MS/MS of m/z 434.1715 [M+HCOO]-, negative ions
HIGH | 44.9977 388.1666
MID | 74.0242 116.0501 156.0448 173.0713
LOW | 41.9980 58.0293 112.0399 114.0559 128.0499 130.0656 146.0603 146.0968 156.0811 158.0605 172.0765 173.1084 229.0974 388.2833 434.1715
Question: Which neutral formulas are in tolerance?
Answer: C15H27N5O5S (0.0 ppm), C23H23N3O3 (-1.7 ppm), C23H26ClF2N (+2.9 ppm), C10H22F3N9O4 (-3.6 ppm); 47 CHNOPSFCl formulas within 5 ppm
Question: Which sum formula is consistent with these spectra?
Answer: C23H23N3O3
Question: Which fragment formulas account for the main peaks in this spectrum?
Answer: 388.1666 C23H22N3O3-; 173.0713 C10H9N2O-; 156.0448 C10H6NO-; 116.0501 C8H6N-; 74.0242 C2H4NO2-
Question: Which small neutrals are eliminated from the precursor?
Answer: CH2O2 (formic acid from the adduct) to 388.1666
Question: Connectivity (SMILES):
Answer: O=C1COCC(CC2CN(C(=O)Cn3ccc4ccccc43)c3ccccc32)N1
Question: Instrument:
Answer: Orbitrap ID-X
Question: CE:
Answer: stepped or merged NCE 15/20/60
